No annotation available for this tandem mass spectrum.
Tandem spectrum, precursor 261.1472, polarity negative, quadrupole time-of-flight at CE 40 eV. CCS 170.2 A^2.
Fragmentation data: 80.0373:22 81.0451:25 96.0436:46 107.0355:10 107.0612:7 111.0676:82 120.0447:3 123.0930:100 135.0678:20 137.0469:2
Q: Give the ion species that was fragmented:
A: [M-H]-
Q: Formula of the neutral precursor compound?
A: C12H18N6O
Q: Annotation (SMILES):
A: Cc1nc(NC(=O)c2cc(CC(C)C)n[nH]2)n(C)n1
